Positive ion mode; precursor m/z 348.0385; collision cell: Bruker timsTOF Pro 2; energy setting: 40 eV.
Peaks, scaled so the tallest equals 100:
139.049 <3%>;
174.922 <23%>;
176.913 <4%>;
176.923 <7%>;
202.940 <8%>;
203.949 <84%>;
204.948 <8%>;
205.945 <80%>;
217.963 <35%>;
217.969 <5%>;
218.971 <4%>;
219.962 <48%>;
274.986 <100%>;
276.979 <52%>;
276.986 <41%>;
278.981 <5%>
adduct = [M+H]+
precursor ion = C12H19BrN3O2S+
fragments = 274.986 C9H12BrN2OS+; 217.963 C7H9BrNS+; 203.949 C6H7BrNS+; 202.940 C6H6BrNS+; 174.922 C5H4BrS+
formula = C12H18BrN3O2S
name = 2-(4-bromothiophen-2-yl)-2-(dimethylamino)-N-methyl-N-[(methylcarbamoyl)methyl]acetamide
smiles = CNC(=O)CN(C)C(=O)C(c1cc(Br)cs1)N(C)C
